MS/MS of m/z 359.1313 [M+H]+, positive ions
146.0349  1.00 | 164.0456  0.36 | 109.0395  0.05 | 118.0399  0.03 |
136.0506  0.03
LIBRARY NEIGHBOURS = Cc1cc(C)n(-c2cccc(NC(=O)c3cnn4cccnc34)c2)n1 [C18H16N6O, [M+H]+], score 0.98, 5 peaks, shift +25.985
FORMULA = C18H16F2N4O2
PRECURSOR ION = C18H17F2N4O2+
FRAGMENTS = 146.0349 C7H4N3O+
GROUPS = amide, benzene ring, piperidine, pyrazole, pyrimidine, aryl fluoride
SMILES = O=C(c1cnn2cccnc12)N1CCC(Oc2ccc(F)cc2F)CC1
INSTRUMENT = Orbitrap ID-X
COLLISION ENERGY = NCE 60%
